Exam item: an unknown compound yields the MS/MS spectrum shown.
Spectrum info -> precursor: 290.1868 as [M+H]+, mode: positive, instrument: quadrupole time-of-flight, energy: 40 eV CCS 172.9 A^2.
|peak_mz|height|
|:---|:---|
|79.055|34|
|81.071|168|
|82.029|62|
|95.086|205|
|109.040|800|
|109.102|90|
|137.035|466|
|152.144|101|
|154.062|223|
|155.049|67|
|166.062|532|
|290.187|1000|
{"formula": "C16H23N3O2", "name": "3-(6-methoxypyrimidine-4-carbonyl)-3-azaspiro[5.5]undecane", "smiles": "COc1cc(C(=O)N2CCC3(CCCCC3)CC2)ncn1"}
